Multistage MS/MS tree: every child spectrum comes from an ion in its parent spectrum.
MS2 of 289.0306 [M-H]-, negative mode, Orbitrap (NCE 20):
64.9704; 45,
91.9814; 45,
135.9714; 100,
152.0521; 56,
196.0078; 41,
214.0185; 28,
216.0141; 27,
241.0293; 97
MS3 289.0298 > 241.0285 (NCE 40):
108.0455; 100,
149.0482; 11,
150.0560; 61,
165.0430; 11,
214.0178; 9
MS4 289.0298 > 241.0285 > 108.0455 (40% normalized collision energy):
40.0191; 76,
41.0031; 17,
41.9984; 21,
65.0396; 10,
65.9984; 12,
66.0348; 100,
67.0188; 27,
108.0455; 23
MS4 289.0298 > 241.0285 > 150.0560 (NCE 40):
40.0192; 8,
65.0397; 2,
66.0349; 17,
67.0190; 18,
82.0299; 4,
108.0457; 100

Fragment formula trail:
C10H10FN2O5S- -(CHFO)-> C9H9N2O4S-
FORMULA: C10H11FN2O5S
SMILES: CC(=O)Nc1ccc(S(=O)(=O)NCC(=O)O)c(F)c1
